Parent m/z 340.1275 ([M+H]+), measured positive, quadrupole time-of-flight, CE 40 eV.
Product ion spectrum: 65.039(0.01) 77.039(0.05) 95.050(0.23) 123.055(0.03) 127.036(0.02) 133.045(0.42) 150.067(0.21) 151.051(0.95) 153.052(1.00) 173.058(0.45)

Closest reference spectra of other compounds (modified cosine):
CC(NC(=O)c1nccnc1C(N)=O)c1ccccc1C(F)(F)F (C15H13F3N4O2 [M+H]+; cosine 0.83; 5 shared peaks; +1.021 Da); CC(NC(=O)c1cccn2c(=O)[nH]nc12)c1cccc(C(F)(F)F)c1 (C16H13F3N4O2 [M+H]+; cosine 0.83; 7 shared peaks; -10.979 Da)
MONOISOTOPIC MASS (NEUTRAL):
339.1195
What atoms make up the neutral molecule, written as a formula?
C16H16F3N3O2
Which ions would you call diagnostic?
77.039 = phenyl
What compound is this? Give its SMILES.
Cc1n[nH]c(=O)c(C(=O)NCCc2ccc(C(F)(F)F)cc2)c1C
